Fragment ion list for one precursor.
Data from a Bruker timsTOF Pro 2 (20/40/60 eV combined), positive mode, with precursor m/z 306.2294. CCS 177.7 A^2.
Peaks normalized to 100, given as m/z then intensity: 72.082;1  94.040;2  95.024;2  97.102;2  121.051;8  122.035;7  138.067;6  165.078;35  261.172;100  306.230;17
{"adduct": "[M+H]+", "formula": "C16H27N5O", "smiles": "CN(C)CCN(CC1CCCCC1)C(=O)c1cncnc1N"}
